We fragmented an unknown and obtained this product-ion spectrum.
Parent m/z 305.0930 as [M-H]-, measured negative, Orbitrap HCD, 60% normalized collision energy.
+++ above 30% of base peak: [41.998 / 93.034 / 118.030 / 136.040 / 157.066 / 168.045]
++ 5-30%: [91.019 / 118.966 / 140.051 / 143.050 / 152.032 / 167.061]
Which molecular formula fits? C18H14N2O3
Predicted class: Naphthalenes / Naphthols and derivatives
Give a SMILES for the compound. O=C(NN=Cc1c(O)ccc2ccccc12)c1ccccc1O
Name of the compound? HNASH
